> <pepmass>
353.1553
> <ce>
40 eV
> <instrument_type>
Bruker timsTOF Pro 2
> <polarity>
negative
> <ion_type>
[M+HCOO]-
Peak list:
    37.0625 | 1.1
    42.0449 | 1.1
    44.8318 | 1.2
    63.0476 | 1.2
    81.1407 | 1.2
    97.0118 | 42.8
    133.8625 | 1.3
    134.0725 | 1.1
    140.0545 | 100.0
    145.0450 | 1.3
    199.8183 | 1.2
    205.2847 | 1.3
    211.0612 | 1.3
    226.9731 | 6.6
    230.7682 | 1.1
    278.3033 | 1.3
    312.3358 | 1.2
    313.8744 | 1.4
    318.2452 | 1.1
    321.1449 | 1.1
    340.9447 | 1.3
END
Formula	C16H24N2O2S
Groups	urea, thiophene
Smiles	C1CC1C1CC(NC(=O)NC(C)c2ccc(C)s2)CCO1
